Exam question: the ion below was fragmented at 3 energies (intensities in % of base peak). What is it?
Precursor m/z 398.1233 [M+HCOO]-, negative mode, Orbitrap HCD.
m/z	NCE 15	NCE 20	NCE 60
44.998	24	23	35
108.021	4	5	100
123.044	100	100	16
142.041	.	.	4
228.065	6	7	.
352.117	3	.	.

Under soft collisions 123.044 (C7H7O2-) leads; under hard collisions 108.021 (C6H4O2-) leads.
fragments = 123.044 C7H7O2-, 108.021 C6H4O2-, 44.998 CHO2-
formula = C20H19NO5
smiles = COC(=O)c1ccc(C(=O)NCC#CCOc2ccccc2OC)cc1
